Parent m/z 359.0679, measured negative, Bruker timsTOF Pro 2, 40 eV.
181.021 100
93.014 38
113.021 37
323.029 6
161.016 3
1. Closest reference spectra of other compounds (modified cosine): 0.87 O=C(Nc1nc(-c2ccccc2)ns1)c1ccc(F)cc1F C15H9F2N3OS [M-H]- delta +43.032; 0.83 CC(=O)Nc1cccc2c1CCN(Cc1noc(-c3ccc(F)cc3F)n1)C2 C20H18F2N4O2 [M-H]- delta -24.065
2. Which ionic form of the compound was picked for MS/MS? [M-H]-
3. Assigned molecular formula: C18H14F2N2O2S
4. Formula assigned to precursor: C18H13F2N2O2S-
5. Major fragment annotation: 323.029 C17H8FN2O2S-; 113.021 C6H3F2-; 93.014 C6H2F-
6. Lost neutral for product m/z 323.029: CH5F
7. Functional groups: amide; methoxy; benzene ring; thiazole; aryl fluoride
8. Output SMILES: COc1ccc(-c2nc(NC(=O)c3ccc(F)cc3F)sc2C)cc1
